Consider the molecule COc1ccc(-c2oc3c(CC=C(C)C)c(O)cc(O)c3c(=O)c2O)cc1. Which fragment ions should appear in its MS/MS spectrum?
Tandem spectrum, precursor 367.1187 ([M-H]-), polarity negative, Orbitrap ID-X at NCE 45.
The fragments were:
Big peaks at m/z 175.0030 [C9H3O4-] 281.0445 [C16H9O5-] 297.0391 [C16H9O6-] 309.0392.
Mid-size peaks at m/z 163.0032 [C8H3O4-] 253.0495 [C15H9O4-] 265.0494 [C16H9O4-] 269.0446 [C15H9O5-] 352.0936 [C20H16O6-] 367.1176 [C21H19O6-].
Small peaks at m/z 284.0310 [C15H8O6-] 337.0715 [C19H13O6-].
